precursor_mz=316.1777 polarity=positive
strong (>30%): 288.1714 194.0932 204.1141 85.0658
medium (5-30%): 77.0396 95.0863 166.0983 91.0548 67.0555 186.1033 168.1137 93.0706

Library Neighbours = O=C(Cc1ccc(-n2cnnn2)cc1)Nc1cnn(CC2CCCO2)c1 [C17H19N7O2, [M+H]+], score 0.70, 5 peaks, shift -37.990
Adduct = [M+H]+
Neutral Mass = 315.1695
Formula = C16H21N5O2
Precursor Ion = C16H22N5O2+
Smiles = C#CCCC1(CCC(=O)Nc2cnn(CC3CCCO3)c2)N=N1
Instrument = Bruker timsTOF Pro 2
Collision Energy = 20/40/60 eV combined
Ccs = 179.4
